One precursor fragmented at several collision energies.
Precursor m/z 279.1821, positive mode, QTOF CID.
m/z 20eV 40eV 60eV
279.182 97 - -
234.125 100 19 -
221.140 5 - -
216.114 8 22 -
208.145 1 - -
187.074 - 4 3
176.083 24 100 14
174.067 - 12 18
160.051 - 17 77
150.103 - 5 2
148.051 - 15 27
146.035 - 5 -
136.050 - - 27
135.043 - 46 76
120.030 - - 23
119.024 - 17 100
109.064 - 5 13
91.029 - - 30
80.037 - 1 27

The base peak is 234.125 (C12H16N3O2+) when the collision energy is low and 119.024 (C6H3N2O+) when it is high.
Q: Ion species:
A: [M+H]+
Q: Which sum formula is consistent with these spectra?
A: C14H22N4O2
Q: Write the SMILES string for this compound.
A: N(CC)C(=O)Nc1ccc(N2CC(C)OC(C)C2)nc1
Q: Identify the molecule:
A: 1-[6-(2,6-dimethylmorpholin-4-yl)pyridin-3-yl]-3-ethylurea
